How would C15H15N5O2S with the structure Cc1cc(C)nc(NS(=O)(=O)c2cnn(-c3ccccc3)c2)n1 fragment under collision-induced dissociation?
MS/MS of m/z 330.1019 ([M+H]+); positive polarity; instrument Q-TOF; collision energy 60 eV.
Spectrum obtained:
[77.039] 67 "C6H5+"
[80.050] 8
[81.046] 7
[89.039] 39
[91.055] 13
[95.061] 61 "C5H7N2+"
[96.069] 45
[104.050] 69
[107.061] 15 "C6H7N2+"
[115.055] 100
[117.058] 8
[118.066] 17
[122.072] 6 "C6H8N3+"
[123.079] 17
[145.077] 23 "C9H9N2+"
[186.033] 5 "C6H8N3O2S+"
CCS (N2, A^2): 180.2
